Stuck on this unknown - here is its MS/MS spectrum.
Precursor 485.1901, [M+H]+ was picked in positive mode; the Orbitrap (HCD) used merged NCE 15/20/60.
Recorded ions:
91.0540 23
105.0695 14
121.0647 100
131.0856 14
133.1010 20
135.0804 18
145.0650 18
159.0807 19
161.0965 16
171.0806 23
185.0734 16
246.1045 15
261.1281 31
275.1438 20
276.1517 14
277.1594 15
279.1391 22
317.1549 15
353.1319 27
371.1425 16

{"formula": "C25H31ClF2O5", "smiles": "CCC(=O)OC1(C(=O)CCl)C(C)CC2C3CC(F)C4=CC(=O)C=CC4(C)C3(F)C(O)CC21C", "name": "Halobetasol propionate"}
